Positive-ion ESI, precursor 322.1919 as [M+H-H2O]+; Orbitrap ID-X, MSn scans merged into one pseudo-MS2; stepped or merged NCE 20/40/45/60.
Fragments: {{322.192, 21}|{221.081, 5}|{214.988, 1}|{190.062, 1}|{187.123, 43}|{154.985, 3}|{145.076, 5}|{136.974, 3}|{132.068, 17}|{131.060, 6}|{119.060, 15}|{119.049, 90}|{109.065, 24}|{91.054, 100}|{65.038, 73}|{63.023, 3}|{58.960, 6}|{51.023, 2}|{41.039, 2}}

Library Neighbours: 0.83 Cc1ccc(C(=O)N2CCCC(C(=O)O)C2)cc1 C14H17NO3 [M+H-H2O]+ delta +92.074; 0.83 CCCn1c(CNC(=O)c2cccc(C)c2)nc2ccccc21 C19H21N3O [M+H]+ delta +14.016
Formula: C20H25N3O2
Smiles: c1cccc(N)c1NC(=O)CCCCCNC(=O)c1ccc(C)cc1
